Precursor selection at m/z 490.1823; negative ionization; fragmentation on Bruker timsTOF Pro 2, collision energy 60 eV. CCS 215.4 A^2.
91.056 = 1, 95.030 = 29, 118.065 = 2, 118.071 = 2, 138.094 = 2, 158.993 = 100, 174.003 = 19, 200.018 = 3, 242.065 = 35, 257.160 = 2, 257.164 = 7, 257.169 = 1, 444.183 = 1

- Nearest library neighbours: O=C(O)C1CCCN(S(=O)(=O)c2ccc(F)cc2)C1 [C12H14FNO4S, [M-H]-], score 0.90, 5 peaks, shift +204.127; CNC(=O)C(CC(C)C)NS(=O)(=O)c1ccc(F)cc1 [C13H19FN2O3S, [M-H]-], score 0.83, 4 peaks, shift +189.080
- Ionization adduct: [M+HCOO]-
- Neutral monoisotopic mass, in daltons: 445.1835
- Formula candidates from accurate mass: C23H28FN3O3S (+1.2 ppm), C20H29F2N3O4S (-1.3 ppm), C18H32ClF3N3O2P (-7.1 ppm), C19H32Cl2F3N3O (-7.5 ppm), C11H25F6N9OS (+7.6 ppm); 167 CHNOPSFCl formulas within 10 ppm
- Assigned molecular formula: C23H28FN3O3S
- Annotate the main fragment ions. 242.065 C11H13FNO2S-, 158.993 C6H4FO2S-, 95.030 C6H4F-
- Inferred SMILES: O=C(NC1CCN(Cc2ccccc2)C1)C1CCCN(S(=O)(=O)c2ccc(F)cc2)C1
- What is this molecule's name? N-(1-benzylpyrrolidin-3-yl)-1-(4-fluorobenzenesulfonyl)piperidine-3-carboxamide
